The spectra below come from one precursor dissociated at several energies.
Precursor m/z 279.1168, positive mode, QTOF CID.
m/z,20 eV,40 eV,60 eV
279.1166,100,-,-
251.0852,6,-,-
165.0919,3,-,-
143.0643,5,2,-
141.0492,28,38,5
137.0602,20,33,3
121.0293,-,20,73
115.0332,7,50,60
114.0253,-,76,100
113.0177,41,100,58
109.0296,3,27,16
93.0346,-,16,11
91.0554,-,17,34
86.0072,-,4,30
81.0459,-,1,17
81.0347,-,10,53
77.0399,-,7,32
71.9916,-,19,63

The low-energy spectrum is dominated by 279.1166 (C14H19N2O2S+), the high-energy spectrum by 114.0253 (C4H6N2S+).
What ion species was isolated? [M+H]+
Peak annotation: 141.0492 C6H9N2S+, 137.0602 C8H9O2+, 121.0293 C7H5O2+, 115.0332 C4H7N2S+, 114.0253 C4H6N2S+, 113.0177 C4H5N2S+, 109.0296 C6H5O2+, 93.0346 C6H5O+
Which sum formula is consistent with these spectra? C14H18N2O2S
Suggested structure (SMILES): CCOc1ccccc1OCCSc1nccn1C
